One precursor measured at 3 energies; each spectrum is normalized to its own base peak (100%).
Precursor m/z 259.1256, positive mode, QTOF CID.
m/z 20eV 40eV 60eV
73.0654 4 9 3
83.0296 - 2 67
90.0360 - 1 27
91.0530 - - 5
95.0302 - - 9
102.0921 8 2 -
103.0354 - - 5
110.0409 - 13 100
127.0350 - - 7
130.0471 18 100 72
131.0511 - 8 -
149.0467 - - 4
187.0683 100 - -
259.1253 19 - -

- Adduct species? [M+H]+
- Major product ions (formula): 187.0683 C8H9F2N2O+, 130.0471 C6H6F2N+
- Give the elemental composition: C12H16F2N2O2
- Predicted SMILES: CC(C)(CO)NCC(=O)Nc1ccc(F)cc1F
